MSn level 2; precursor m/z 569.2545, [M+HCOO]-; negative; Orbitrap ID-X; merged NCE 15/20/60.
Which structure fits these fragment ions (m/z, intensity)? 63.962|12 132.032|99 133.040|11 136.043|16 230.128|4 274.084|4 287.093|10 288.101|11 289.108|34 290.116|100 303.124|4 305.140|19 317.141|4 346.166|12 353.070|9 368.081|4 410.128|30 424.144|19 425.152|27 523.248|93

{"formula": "C27H36N6O3S", "class": "Benzenoids > Benzene and substituted derivatives > Benzenesulfonamides", "groups": "tertiary amine, aniline nitrogen, sulfonamide, benzene ring, pyrrolidine, pyrimidine", "smiles": "Cc1cnc(Nc2ccc(OCCN3CCCC3)cc2)nc1Nc1cccc(S(=O)(=O)NC(C)(C)C)c1", "name": "Fedratinib"}
